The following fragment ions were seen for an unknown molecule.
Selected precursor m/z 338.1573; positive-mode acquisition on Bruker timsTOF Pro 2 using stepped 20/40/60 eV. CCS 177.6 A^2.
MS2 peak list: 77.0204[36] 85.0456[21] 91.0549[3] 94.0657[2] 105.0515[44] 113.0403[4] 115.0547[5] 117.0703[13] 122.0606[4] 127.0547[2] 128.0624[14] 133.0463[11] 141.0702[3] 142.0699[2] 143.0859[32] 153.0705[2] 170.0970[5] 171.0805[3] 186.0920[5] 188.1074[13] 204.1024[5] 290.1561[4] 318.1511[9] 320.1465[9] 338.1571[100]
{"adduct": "[M+H]+", "formula": "C18H21F2NO3", "smiles": "CC1(C(=O)N2CCC(c3ccccc3C(=O)O)CC2)CC(F)(F)C1", "name": "2-[1-(3,3-difluoro-1-methylcyclobutanecarbonyl)piperidin-4-yl]benzoic acid"}
